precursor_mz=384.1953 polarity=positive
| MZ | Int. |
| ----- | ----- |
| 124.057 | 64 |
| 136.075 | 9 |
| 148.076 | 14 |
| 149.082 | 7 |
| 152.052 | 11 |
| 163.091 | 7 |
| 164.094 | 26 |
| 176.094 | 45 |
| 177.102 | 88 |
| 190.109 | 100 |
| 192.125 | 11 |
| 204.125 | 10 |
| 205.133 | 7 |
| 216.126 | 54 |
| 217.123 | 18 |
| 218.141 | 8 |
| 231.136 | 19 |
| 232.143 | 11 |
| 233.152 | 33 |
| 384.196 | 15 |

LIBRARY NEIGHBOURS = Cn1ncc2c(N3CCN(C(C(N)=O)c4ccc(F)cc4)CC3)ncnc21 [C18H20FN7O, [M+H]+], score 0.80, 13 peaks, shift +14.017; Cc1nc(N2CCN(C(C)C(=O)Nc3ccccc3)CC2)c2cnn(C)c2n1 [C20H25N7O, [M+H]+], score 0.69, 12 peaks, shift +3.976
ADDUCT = [M+H]+
NEUTRAL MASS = 383.1870
CANDIDATE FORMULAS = C21H26ClN5 (+0.9 ppm), C16H31FNO6P (+1.9 ppm), C19H22FN7O (+2.7 ppm); 62 CHNOPSFCl formulas within 10 ppm
FORMULA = C19H22FN7O
PRECURSOR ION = C19H23FN7O+
NAME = 2-(4-{1,6-dimethyl-1H-pyrazolo[3,4-d]pyrimidin-4-yl}piperazin-1-yl)-2-(4-fluorophenyl)acetamide
SMILES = Cc1nc(N2CCN(C(C(N)=O)c3ccc(F)cc3)CC2)c2cnn(C)c2n1
INSTRUMENT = Bruker timsTOF Pro 2
COLLISION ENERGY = 40 eV
CCS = 198.0
